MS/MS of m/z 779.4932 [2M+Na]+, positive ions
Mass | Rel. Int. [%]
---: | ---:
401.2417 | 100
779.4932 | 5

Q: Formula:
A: C21H34N2O4
Q: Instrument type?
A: Bruker timsTOF Pro 2
Q: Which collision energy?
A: 20/40/60 eV combined
Q: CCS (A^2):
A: 274.4
